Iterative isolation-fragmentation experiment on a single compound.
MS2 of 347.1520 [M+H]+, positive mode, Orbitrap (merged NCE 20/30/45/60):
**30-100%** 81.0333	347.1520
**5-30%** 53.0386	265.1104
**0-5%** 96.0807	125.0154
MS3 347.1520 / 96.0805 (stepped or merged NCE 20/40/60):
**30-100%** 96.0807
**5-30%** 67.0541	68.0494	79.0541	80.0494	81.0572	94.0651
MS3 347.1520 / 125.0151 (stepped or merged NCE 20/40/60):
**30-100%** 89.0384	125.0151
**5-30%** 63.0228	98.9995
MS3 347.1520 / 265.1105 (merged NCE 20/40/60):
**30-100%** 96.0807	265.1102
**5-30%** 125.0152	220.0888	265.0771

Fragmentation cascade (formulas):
C19H24ClN2O2+, minus C13H14ClNO2 gives C6H10N+
C19H24ClN2O2+, minus C12H18N2O2 gives C7H6Cl+
C19H24ClN2O2+, minus C5H6O gives C14H18ClN2O+
Q: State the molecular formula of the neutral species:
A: C19H23ClN2O2
Q: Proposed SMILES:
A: O=C(Cc1ccc(Cl)cc1)NCC1CCN(Cc2ccco2)CC1
